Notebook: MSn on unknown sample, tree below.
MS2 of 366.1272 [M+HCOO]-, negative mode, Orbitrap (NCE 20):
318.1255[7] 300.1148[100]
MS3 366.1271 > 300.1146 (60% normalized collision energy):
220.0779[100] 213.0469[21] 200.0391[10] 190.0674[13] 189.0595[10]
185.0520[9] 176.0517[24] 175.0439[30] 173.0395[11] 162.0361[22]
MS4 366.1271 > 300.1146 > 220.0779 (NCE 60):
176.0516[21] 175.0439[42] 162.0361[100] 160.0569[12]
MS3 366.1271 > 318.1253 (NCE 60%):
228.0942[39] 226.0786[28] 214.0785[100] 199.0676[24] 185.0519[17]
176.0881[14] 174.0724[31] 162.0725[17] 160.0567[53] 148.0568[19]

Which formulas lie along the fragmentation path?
C17H18F2N3O4- -(CH3FO2)-> C16H15FN3O2- -(C4H4N2)-> C12H11FNO2-
FORMULA	C16H17F2N3O2
SMILES	c1c(F)ccc(C2(C(=O)Nc3cnn(C)c3)CCOCC2)c1F
